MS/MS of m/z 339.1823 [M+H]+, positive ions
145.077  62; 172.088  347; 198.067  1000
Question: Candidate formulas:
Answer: C11H24ClFN8O (+1.4 ppm), C19H22N4O2 (+2.2 ppm), C18H27ClN2O2 (-3.2 ppm), C16H26ClF3N2 (+4.0 ppm), C11H26N6O4S (+4.1 ppm); 38 CHNOPSFCl formulas within 10 ppm
Question: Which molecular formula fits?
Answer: C19H22N4O2
Question: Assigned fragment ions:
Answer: 198.067 C11H8N3O+, 172.088 C10H10N3+
Question: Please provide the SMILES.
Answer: O=C(Nc1cnc(-c2ccccc2)nc1)NC1CCOC(C2CC2)C1
Question: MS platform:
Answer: Bruker timsTOF Pro 2
Question: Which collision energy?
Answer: 40 eV
Question: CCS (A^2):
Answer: 195.4
